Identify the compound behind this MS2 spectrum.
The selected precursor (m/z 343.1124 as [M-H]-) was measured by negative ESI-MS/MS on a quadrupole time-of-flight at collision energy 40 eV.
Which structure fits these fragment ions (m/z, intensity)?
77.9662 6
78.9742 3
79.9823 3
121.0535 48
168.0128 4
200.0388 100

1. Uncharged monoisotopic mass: 344.1195
2. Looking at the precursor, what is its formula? C18H19N2O3S-
3. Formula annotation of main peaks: 200.0388 C8H10NO3S-, 168.0128 C7H6NO2S-, 77.9662 NO2S-
4. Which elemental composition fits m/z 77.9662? NO2S-
5. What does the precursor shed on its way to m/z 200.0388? C10H9N
6. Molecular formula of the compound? C18H20N2O3S
7. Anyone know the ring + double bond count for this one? 10
8. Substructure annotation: methoxy; sulfonamide; benzene ring; indole
9. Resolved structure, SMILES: c1ccc2c(CCNS(=O)(=O)c3cc(C)ccc3OC)c[nH]c2c1
